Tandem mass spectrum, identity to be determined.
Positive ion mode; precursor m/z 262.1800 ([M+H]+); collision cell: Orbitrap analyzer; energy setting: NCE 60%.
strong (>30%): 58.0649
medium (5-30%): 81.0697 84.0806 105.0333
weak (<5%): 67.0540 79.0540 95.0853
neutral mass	261.1729
precursor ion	C16H24NO2+
fragments	105.0333 C7H5O+; 81.0697 C6H9+; 58.0649 C3H8N+
diagnostic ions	105.0333 = benzoyl; 84.0806 = tetrahydropyridinium (piperidine type)
formula	C16H23NO2
smiles	CC1(C)CC(OC(=O)c2ccccc2)CC(C)(C)N1
